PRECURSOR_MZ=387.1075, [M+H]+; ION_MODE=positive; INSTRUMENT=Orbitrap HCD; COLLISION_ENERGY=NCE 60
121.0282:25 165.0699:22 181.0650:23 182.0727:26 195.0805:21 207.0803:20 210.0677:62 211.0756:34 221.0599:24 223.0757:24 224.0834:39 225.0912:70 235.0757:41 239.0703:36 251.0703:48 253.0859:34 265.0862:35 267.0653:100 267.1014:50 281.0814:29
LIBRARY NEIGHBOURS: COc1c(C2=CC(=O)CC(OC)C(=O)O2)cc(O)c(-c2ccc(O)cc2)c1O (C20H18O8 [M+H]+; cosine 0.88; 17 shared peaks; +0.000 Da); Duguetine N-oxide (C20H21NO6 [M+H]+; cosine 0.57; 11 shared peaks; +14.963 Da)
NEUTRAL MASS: 386.1002
FORMULA: C20H18O8
CLASS: Biphenyls and derivatives
NAME: Terphenolide
SMILES: COc1cc(-c2ccc(O)cc2)c(OC)c(O)c1C1=CC(=O)OC1CC(=O)O
